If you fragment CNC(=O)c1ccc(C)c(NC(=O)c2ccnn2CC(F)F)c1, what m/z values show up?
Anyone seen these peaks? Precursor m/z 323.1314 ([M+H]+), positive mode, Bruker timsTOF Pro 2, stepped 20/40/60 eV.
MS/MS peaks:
# Peak m/z  Abund
84.025  33
91.055  34
133.057  38
139.031  217
159.037  266
264.095  59
292.090  999
323.132  99
Ion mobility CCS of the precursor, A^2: 177.5
